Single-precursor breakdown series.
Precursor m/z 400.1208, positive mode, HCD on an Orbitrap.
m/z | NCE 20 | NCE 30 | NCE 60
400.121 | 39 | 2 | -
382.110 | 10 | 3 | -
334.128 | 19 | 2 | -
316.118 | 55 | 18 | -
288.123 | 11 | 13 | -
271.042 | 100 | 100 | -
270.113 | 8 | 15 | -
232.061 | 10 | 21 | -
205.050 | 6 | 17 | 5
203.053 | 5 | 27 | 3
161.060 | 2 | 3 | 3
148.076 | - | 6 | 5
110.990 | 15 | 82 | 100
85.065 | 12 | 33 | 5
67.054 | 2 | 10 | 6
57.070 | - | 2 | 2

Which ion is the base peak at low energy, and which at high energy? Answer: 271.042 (C15H11O3S+) and 110.990 (C5H3OS+), respectively.
1. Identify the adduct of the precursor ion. [M+H]+
2. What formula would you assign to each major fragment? 382.110 C21H20NO4S+; 316.118 C17H18NO5+; 288.123 C16H18NO4+; 271.042 C15H11O3S+; 270.113 C16H16NO3+; 232.061 C12H10NO4+; 110.990 C5H3OS+; 85.065 C5H9O+
3. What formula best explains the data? C21H21NO5S
4. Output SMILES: C1CCC(CN2C(=O)C(O)=C(C(=O)c3cccs3)C2c2cccc(OC)c2)O1
